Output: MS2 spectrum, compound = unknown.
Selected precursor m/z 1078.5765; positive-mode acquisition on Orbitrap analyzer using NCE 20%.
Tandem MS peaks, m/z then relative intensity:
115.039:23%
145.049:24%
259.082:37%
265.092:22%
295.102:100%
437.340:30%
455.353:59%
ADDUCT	[M+NH4]+
NEUTRAL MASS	1060.5454
PRECURSOR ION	C52H88NO22+
FRAGMENTS	455.353 C30H47O3+, 437.340 C30H45O2+, 295.102 C11H19O9+, 259.082 C11H15O7+, 145.049 C6H9O4+
FORMULA	C52H84O22
RDBE	11
CLASS	Lipids and lipid-like molecules > Prenol lipids
NP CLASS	Terpenoids / Triterpenoids / Oleanane triterpenoids
GROUPS	aldehyde, alcohol, glycoside
SMILES	CC1(C=O)CCC23COC4(CCC5C6(C)CCC(OC7OCC(OC8OC(CO)C(O)C(O)C8OC8OCC(O)C(O)C8O)C(O)C7OC7OC(CO)C(O)C(O)C7O)C(C)(C)C6CCC5(C)C4(C)CC2O)C3C1
NAME	Ardisiacrispin A
